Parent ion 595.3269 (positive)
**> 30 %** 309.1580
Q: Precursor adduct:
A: [2M+Na]+
Q: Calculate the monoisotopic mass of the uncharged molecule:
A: 286.1681
Q: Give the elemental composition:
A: C17H22N2O2
Q: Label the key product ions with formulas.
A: 309.1580 C17H22N2NaO2+
Q: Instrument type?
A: Bruker timsTOF Pro 2
Q: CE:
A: 20/40/60 eV combined
Q: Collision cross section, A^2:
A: 250.9
